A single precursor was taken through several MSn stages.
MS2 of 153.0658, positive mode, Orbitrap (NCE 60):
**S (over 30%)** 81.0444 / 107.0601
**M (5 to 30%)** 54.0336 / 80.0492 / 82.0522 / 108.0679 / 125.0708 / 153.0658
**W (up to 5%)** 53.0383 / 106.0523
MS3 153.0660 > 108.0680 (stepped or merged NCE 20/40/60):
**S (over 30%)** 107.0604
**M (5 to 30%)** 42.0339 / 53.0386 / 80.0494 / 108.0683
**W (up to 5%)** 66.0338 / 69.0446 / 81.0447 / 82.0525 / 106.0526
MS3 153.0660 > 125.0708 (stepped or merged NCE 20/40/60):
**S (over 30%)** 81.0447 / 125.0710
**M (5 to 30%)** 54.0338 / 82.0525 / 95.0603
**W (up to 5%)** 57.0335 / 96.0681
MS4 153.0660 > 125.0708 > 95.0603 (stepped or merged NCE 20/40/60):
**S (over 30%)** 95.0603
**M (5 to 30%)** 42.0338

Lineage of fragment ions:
C7H9N2O2+ -(CHO2)-> C6H8N2+
C7H9N2O2+ -(CO)-> C6H9N2O+ -(CH2O)-> C5H7N2+
adduct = [M+H]+
formula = C7H8N2O2
smiles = O=C(O)C1CCc2nccn21
